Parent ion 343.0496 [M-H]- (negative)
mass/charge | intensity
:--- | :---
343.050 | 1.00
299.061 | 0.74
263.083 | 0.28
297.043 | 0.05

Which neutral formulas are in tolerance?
C10H18ClF4O4P (+0.4 ppm), C8H15F3O11 (+0.7 ppm), C17H13ClN2O4 (+1.4 ppm), C10H9F5N4O4 (+7.2 ppm), C7H16F4N4O3S2 (-9.1 ppm); 121 CHNOPSFCl formulas within 10 ppm
Formula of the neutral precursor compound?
C17H13ClN2O4
Tentative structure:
O=C1CCc2cc(C(=O)Nc3cc(Cl)cc(C(=O)O)c3)ccc2N1
Which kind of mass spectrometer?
Bruker timsTOF Pro 2
Collision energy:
20 eV
CCS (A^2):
183.9
